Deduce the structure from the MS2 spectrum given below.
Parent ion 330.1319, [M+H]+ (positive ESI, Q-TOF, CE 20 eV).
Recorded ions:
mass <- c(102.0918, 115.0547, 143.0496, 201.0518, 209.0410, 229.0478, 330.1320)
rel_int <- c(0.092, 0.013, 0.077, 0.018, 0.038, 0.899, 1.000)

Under [M+H]+, neutral M equals 330.1319 - 1.0073 = 329.1246 Da.
formula_candidates=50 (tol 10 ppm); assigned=C16H18F3NO3; error=+2.3 ppm; rdbe=7
Fragment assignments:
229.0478 C11H8F3O2+, loss of C5H11NO
209.0410 C11H7F2O2+, loss of C5H12FNO
143.0496 C10H7O+, loss of C6H12F3NO2
102.0918 C5H12NO+, loss of C11H7F3O2
Each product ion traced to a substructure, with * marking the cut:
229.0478 *C(=O)C1CC1c1ccccc1OC(F)(F)F
143.0496 *C(=O)C1CC1c1ccccc1*
102.0918 *NCC1CCOC1
Structure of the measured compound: N-[(oxolan-3-yl)methyl]-2-[2-(trifluoromethoxy)phenyl]cyclopropane-1-carboxamide, C16H18F3NO3, O1CCC(CNC(=O)C2CC2c2ccccc2OC(F)(F)F)C1.
